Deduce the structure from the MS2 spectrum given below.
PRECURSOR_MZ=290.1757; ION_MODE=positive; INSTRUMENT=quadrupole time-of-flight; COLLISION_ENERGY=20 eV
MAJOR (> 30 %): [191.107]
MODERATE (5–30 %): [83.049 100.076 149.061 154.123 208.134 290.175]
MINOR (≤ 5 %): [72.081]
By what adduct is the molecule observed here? [M+H]+
What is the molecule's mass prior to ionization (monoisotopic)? 289.1678
Annotate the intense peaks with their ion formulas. 208.134 C12H18NO2+; 191.107 C12H15O2+; 100.076 C5H10NO+
How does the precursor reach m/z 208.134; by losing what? C5H6O
Neutral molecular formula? C17H23NO3
Candidate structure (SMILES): CC1CC1C(=O)NCC(C)(C)c1ccc2c(c1)OCCO2
